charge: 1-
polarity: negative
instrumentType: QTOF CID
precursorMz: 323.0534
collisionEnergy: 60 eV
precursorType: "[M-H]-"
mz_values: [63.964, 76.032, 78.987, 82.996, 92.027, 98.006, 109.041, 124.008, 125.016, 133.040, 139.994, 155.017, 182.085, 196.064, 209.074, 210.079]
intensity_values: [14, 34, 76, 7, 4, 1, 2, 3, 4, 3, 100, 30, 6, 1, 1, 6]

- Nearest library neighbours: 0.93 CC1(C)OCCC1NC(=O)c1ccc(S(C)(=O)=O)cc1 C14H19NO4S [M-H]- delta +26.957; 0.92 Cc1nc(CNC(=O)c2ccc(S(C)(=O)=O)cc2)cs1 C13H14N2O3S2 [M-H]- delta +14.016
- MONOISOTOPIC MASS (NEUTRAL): 324.0602
- Determine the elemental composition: C14H16N2O3S2
- Present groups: amide, sulfone, benzene ring, thiazole
- Annotated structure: c1sc(C)nc1C(C)NC(=O)c1ccc(S(C)(=O)=O)cc1
